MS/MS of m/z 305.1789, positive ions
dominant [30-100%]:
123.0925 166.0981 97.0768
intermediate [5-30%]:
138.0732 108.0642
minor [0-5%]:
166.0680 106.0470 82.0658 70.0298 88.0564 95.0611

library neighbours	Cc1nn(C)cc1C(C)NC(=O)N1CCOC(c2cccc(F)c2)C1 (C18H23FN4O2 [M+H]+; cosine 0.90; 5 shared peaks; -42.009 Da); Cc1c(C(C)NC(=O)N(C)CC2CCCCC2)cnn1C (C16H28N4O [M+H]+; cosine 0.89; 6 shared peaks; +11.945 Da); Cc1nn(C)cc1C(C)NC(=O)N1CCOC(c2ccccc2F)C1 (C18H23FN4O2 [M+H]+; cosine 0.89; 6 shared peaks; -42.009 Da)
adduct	[M+H]+
neutral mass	304.1711
formula	C13H22F2N4O2
fragments	166.0680 C6H10F2NO2+; 138.0732 C5H10F2NO+; 97.0768 C5H9N2+
smiles	COCCN(CC(F)F)C(=O)NC(C)c1cn(C)nc1C
instrument	Bruker timsTOF Pro 2
collision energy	40 eV
ccs	169.5
